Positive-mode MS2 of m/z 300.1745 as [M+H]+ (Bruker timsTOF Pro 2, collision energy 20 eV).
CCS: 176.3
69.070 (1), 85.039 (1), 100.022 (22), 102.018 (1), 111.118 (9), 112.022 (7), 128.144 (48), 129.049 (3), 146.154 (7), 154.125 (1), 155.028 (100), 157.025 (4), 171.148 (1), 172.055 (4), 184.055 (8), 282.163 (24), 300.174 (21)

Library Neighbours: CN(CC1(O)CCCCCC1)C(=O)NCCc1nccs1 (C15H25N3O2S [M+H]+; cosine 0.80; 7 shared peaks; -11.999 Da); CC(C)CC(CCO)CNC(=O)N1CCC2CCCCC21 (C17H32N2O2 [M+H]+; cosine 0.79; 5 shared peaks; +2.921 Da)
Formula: C14H25N3O2S
Fragments: 282.163 C14H24N3OS+, 184.055 C7H10N3OS+, 155.028 C6H7N2OS+, 146.154 C8H20NO+, 128.144 C8H18N+, 112.022 C5H6NS+, 111.118 C8H15+, 100.022 C4H6NS+
Smiles: c1(CNC(=O)NCC(C)(C)C(O)C(C)C)cnc(C)s1
